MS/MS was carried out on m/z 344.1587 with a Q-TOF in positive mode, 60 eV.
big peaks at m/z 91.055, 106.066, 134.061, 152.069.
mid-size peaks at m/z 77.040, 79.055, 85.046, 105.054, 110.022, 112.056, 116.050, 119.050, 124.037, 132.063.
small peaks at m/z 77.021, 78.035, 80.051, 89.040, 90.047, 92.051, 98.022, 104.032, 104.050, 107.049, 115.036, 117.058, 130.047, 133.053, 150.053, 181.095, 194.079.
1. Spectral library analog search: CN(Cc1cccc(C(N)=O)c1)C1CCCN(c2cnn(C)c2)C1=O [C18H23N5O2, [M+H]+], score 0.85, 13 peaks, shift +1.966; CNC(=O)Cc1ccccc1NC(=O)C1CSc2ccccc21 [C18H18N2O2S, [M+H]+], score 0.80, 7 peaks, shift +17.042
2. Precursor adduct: [M+H]+
3. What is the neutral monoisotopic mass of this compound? 343.1508
4. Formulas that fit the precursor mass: C17H24F2NO2P (+0.4 ppm), C16H20F3N3O2 (+1.9 ppm), C13H27ClFN3O2S (+5.2 ppm); 52 CHNOPSFCl formulas within 10 ppm
5. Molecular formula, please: C16H20F3N3O2
6. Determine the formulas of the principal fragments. 152.069 C6H9F3N+; 132.063 C6H8F2N+; 124.037 C4H5F3N+
7. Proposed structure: C(C)(=O)N1CC(NCc2cccc(C(N)=O)c2)CCC1C(F)(F)F
